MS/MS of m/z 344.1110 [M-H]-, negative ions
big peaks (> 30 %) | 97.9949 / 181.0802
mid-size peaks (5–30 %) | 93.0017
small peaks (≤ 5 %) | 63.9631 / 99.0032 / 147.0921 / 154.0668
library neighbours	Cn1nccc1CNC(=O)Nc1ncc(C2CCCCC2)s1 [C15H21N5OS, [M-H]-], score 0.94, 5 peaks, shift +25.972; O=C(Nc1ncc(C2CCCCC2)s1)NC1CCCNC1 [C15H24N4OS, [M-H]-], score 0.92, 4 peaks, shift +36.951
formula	C14H23N3O3S2
precursor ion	C14H22N3O3S2-
smiles	C1CCCC(c2cnc(NC(=O)NCCS(=O)(=O)CC)s2)C1
instrument	Bruker timsTOF Pro 2
collision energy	40 eV
ccs	187.1
